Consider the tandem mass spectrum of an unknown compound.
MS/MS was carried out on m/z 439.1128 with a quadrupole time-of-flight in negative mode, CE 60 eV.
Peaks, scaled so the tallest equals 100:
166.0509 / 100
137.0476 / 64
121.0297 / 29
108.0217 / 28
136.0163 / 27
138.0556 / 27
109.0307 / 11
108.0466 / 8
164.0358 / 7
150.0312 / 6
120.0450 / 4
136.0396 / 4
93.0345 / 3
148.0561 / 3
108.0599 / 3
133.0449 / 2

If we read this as [M+HCOO]-, the neutral should be 439.1128 - 44.9982 = 394.1146 Da.
Against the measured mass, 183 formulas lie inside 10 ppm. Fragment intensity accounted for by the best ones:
C14H15FN8O5 -0.9 ppm, 100%
C19H17F3N2O4 +1.4 ppm, 100%
C16H18F4N2O5 -1.5 ppm, 100%
C25H18N2OS +1.6 ppm, 100%
C20H13F3N6 -2.0 ppm, 100%
No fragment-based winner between C19H17F3N2O4 and C20H13F3N6; C19H17F3N2O4 is assigned (+1.4 ppm, RDBE 11).
Main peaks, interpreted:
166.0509 C8H8NO3-, loss of C12H10F3NO3
138.0556 C7H8NO2-, loss of C13H10F3NO4
136.0163 C7H4O3-, loss of C13H14F3N2O3
121.0297 C7H5O2-, loss of C13H13F3N2O4
108.0217 C6H4O2-, loss of C14H14F3N2O4
Proposed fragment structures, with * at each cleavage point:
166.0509 *NCc1cc2c(cc1O*)OCO2
136.0163 *Oc1cc2c(cc1*)OCO2
121.0297 *c1cc2c(cc1*)OCO2
Result: 3-{[6-(difluoromethoxy)-1,3-dioxaindan-5-yl]methyl}-1-(5-fluoro-2,3-dihydro-1H-inden-1-yl)urea | C19H17F3N2O4 | O=C(NCc1cc2c(cc1OC(F)F)OCO2)NC1CCc2cc(F)ccc21
